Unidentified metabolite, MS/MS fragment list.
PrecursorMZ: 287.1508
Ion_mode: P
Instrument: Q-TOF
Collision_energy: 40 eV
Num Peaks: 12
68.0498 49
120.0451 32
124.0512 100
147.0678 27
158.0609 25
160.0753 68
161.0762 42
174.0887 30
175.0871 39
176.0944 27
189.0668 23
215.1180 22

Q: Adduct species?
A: [M+H]+
Q: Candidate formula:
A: C15H18N4O2
Q: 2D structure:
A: Cc1c(C(=O)N2CC(C)(C)Oc3ccccc32)nnn1C
Q: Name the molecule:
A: 4-(1,5-dimethyl-1H-1,2,3-triazole-4-carbonyl)-2,2-dimethyl-3,4-dihydro-2H-1,4-benzoxazine
